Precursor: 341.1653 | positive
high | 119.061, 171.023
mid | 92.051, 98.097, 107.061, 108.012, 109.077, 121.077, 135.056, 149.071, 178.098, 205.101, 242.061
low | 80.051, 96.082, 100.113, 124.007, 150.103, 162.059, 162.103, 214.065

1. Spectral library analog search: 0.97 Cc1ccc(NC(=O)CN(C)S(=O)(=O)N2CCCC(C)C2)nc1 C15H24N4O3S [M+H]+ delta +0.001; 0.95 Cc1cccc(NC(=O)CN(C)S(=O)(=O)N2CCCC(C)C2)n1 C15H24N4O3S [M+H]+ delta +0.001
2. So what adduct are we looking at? [M+H]+
3. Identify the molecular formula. C15H24N4O3S
4. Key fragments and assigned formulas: 205.101 C8H17N2O2S+, 178.098 C9H12N3O+, 149.071 C8H9N2O+, 135.056 C7H7N2O+, 119.061 C7H7N2+, 109.077 C6H9N2+, 107.061 C6H7N2+, 92.051 C6H6N+
5. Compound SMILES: Cc1ccc(NC(=O)CN(C)S(=O)(=O)N2CCCCC2C)nc1
6. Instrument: Bruker timsTOF Pro 2
7. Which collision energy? 40 eV
